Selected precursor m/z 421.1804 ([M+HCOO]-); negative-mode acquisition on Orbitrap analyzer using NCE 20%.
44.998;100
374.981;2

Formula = C20H28N2O3S
Rdbe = 8
Name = N-CYCLOHEXYL-2-(MORPHOLINE-4-CARBONYL)-4,5,6,7-TETRAHYDRO-1-BENZOTHIOPHENE-5-CARBOXAMIDE
Smiles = O=C(NC1CCCCC1)C1CCc2sc(C(=O)N3CCOCC3)cc2C1
